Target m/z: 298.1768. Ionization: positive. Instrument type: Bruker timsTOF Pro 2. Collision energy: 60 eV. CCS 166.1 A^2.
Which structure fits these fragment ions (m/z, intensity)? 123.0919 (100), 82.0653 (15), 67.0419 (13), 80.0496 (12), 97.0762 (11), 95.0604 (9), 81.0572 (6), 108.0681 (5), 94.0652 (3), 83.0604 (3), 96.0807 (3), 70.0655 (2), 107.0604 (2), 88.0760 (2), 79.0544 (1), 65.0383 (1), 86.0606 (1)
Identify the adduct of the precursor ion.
[M+H]+
Monoisotopic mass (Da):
297.1689
Give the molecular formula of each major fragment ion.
123.0919 C7H11N2+; 97.0762 C5H9N2+; 82.0653 C5H8N+; 80.0496 C5H6N+; 67.0419 C4H5N+
To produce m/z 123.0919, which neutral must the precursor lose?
C7H13NO4
So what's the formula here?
C14H23N3O4
Count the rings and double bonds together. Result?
5
Inferred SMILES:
COCCN(CC(=O)OC)C(=O)C(C)n1nc(C)cc1C
